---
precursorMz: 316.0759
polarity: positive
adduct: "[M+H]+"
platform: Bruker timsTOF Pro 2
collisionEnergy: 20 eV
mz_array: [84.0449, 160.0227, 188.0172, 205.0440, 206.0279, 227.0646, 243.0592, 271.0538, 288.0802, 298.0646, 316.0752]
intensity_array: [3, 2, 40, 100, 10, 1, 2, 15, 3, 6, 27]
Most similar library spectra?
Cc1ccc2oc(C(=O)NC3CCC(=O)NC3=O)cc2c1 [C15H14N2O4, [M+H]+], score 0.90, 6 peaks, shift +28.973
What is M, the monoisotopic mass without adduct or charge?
315.0678
Which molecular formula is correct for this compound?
C15H13N3O3S
Moieties:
amide; imide; benzene ring; thiazole
Canonical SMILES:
O=C1CCC(NC(=O)c2nc(-c3ccccc3)cs2)C(=O)N1
Which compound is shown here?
N-(2,6-dioxopiperidin-3-yl)-4-phenyl-1,3-thiazole-2-carboxamide
